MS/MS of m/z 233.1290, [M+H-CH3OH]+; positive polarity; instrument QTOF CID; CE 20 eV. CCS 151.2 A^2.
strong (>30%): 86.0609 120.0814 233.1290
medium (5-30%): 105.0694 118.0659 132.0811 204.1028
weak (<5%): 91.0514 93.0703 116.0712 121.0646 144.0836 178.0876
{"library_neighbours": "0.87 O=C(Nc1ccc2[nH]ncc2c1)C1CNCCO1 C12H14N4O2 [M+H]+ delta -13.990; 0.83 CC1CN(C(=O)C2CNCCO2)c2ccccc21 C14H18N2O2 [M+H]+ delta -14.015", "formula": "C14H20N2O3", "precursor_ion": "C13H17N2O2+", "fragments": "204.1028 C12H14NO2+; 132.0811 C9H10N+; 120.0814 C8H10N+; 118.0659 C8H8N+; 86.0609 C4H8NO+", "groups": "amide, methoxy, secondary amine, benzene ring, morpholine", "smiles": "COCc1ccccc1CNC(=O)C1CNCCO1"}
